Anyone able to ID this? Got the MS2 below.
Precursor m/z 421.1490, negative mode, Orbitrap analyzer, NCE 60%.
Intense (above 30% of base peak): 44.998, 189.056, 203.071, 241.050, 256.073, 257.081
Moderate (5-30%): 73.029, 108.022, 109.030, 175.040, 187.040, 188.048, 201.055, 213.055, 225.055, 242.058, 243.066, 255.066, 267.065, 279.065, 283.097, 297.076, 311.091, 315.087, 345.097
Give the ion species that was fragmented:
[M+HCOO]-
Neutral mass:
376.1522
Base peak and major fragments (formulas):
257.081 C15H13O4-; 256.073 C15H12O4-; 241.050 C14H9O4-; 203.071 C12H11O3-; 189.056 C11H9O3-
Composition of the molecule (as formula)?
C20H24O7
Ring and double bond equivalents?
9
Compound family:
9,9p-dihydroxyaryltetralin lignans
Natural-product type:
Shikimates and Phenylpropanoids > Lignans
Substructures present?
phenol; alcohol; methoxy; benzene ring
What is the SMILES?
COc1cc(C2c3cc(O)c(OC)cc3CC(O)(CO)C2CO)ccc1O
Compound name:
Cycloolivil
Organism(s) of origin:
Cerbera manghas, Olea capensis, Stereospermum kunthianum, Olea europaea, among others
